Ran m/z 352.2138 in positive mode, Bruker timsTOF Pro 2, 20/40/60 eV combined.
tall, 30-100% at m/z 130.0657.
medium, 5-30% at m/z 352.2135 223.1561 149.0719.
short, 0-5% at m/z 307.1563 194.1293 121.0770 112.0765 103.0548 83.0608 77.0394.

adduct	[M+H]+
precursor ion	C20H26N5O+
fragments	307.1563 C18H19N4O+; 223.1561 C11H19N4O+; 149.0719 C8H9N2O+; 130.0657 C9H8N+
formula	C20H25N5O
smiles	c1ccc(CNCC2CC(=O)N(CC)C2c2nccn2C)c2cc[nH]c12
